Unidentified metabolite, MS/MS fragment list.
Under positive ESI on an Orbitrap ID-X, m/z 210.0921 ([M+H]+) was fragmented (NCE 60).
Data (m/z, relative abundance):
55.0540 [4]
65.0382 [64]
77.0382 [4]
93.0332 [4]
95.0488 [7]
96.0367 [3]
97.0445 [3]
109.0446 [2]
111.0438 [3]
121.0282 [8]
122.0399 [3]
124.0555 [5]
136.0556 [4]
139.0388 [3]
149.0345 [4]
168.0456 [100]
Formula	C11H12FNO2
Smiles	c1cc(C(=O)O)cc(F)c1N1CCCC1
Name	3-fluoro-4-pyrrolidinobenzoic acid
